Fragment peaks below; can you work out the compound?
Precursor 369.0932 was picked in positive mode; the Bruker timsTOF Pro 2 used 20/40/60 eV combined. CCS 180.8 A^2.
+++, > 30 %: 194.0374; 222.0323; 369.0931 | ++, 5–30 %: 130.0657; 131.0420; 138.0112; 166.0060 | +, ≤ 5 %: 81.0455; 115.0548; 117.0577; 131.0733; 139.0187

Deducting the [M+H]+ adduct from the precursor gives 369.0932 - 1.0073 = 368.0859 Da.
Taking C16H15ClF2N4O2 from the 151 candidates at 10 ppm (+2.1 ppm error, RDBE 10).
Peak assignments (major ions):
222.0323 C11H9ClNO2+, loss of C5H7F2N3
131.0420 C5H5F2N2+, loss of C11H11ClN2O2
130.0657 C9H8N+, loss of C7H8ClF2N3O2
Cleaved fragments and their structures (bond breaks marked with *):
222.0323 *C(=O)c1cc(N2CCCC2=O)ccc1Cl
131.0420 *Cc1nccn1C(F)F
Structure: O=C(NCc1nccn1C(F)F)c1cc(N2CCCC2=O)ccc1Cl (C16H15ClF2N4O2).
